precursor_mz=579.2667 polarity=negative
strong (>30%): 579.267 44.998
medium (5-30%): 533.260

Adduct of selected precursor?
[M+HCOO]-
Identify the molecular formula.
C27H34N8O4
List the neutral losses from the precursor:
CH2O2 (formic acid from the adduct) to 533.260
Elucidated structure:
N1(C(=N)N)CCN(Cc2cc(C(=O)OC)cc(C(=O)N3CCN(C(=O)c4ccc(C(=N)N)cc4)CC3)c2)CC1
Which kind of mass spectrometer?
Orbitrap ID-X
Energy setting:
NCE 15%
